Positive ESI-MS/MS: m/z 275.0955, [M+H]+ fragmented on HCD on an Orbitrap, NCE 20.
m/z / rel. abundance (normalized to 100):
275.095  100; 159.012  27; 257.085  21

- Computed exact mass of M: 274.0884
- Which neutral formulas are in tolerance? C12H16ClFN2O2 (-0.8 ppm), C10H12F2N4O3 (+1.7 ppm), C7H13F3N4O4 (-2.4 ppm), C10H20F2O2S2 (+3.4 ppm), C14H15N2O2P (+4.0 ppm); 16 CHNOPSFCl formulas within 5 ppm
- Write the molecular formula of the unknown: C12H16ClFN2O2
- Write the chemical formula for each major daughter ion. 257.085 C12H15ClFN2O+, 159.012 C6H5ClFN2+
- Which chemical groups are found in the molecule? alcohol, pyridine, aryl fluoride, aryl chloride
- Structure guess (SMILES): OC1(CCNc2c(F)cncc2Cl)CCOCC1
